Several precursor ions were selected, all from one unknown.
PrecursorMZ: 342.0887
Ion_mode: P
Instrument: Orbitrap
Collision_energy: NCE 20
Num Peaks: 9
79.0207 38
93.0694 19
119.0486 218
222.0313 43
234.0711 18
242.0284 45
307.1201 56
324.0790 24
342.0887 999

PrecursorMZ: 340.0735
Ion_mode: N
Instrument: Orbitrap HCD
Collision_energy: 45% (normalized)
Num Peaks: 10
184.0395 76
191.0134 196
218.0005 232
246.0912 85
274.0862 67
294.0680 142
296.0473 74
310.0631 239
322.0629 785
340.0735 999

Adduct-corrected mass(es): 341.0814 from 342.0887 as [M+H]+, 341.0808 from 340.0735 as [M-H]-.
Formula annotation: C19H16ClNO3. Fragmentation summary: from the [M+H]+ precursor, 307.1201 C19H17NO3+, 222.0313 C11H9ClNO2+, 119.0486 C8H7O+. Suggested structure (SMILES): Cc1cccc(C(=O)Nc2ccc(-c3ccc(CO)o3)c(Cl)c2)c1.
